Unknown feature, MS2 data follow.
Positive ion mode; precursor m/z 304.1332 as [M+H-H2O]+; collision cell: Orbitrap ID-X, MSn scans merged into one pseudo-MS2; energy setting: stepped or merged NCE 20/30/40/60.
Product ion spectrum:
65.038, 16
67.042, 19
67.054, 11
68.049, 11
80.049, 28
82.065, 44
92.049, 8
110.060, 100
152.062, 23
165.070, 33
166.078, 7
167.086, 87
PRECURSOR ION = C20H18NO2+
FORMULA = C20H19NO3
SMILES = O=C(Cc1ccc(-c2ccccc2)cc1)NCC(O)c1ccoc1
